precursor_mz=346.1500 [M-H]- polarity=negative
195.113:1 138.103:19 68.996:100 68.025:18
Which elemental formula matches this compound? C14H20F3N5O2. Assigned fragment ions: 138.103 C7H12N3-; 68.996 CF3-; 68.025 C2H2N3-. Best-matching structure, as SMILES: CC(C)(NC(=O)C(F)(F)F)C(=O)N1CCCC(Cn2cncn2)C1. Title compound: 2,2,2-trifluoro-N-(2-methyl-1-oxo-1-{3-[(1H-1,2,4-triazol-1-yl)methyl]piperidin-1-yl}propan-2-yl)acetamide. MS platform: Bruker timsTOF Pro 2. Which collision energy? 60 eV. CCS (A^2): 169.9.
